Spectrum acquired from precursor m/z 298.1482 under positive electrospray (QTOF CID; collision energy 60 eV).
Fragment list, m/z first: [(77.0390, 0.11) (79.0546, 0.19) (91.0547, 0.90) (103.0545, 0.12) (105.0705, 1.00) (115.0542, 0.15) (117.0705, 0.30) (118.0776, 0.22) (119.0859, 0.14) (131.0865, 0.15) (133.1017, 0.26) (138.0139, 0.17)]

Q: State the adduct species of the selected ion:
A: [M+H]+
Q: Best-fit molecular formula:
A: C15H23NO3S
Q: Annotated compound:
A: N-[2-(4-tert-butylbenzenesulfonyl)ethyl]propanamide
Q: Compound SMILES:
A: CCC(=O)NCCS(=O)(=O)c1ccc(C(C)(C)C)cc1
